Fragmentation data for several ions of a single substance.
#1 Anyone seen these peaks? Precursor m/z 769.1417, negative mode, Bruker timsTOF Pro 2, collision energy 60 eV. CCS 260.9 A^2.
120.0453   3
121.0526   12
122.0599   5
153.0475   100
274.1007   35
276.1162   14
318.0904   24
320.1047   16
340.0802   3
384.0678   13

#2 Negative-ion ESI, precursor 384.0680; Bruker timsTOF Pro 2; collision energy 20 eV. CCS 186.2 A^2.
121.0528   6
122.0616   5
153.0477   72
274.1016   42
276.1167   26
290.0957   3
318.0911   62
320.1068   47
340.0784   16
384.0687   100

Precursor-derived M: 385.0745 from 769.1417 as [2M-H]-; 385.0753 from 384.0680 as [M-H]-.
1. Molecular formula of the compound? C17H20ClNO5S
2. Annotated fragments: from the [M-H]- precursor, 320.1068 C17H19ClNO3-; 318.0911 C17H17ClNO3-; 276.1167 C16H19ClNO-; 274.1016 C16H17ClNO-; 153.0477 C9H10Cl-
3. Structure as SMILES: CC(C)(C(=O)N1CC2(C1)C(C(=O)O)CCS2(=O)=O)c1cccc(Cl)c1
4. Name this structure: 2-[2-(3-chlorophenyl)-2-methylpropanoyl]-5,5-dioxo-5lambda6-thia-2-azaspiro[3.4]octane-8-carboxylic acid
